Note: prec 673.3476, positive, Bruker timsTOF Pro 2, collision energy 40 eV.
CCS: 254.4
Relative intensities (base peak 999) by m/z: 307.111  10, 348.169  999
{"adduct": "[2M+Na]+", "formula": "C19H23N3O2", "fragments": "348.169 C19H23N3NaO2+", "rdbe": "10"}
